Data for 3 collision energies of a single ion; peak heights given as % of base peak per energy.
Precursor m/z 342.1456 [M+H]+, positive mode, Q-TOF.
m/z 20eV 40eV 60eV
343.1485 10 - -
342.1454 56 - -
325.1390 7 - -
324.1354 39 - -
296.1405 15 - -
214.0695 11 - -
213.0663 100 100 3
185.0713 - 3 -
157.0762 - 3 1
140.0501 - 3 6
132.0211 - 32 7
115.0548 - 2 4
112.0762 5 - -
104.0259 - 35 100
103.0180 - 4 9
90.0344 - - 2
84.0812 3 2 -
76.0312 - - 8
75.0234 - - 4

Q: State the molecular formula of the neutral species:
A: C18H19N3O4
Q: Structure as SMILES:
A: O=C(O)C1CCCN(C(=O)c2ccc(-c3nc(C4CC4)no3)cc2)C1
